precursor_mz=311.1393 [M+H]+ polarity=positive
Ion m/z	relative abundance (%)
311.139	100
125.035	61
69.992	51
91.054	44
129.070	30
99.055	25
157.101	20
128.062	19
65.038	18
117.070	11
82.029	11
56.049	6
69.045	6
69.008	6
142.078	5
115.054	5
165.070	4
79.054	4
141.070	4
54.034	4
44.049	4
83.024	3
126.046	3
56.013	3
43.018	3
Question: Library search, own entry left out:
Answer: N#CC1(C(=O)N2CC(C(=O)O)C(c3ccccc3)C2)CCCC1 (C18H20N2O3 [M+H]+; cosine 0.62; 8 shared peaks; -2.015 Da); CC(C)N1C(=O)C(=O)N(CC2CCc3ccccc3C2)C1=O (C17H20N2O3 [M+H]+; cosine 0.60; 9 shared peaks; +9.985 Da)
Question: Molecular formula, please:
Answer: C18H18N2O3
Question: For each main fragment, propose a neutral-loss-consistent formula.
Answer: 157.101 C12H13+; 129.070 C10H9+; 128.062 C10H8+; 125.035 C5H5N2O2+; 99.055 C4H7N2O+; 91.054 C7H7+; 69.992 C2NO2+; 65.038 C5H5+
Question: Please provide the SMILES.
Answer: Cc1cc(N2C(=O)C3CCC(c4ccccc4)CC3C2=O)no1
Question: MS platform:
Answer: Orbitrap ID-X, MSn scans merged into one pseudo-MS2
Question: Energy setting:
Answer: merged NCE 20/40/45/60
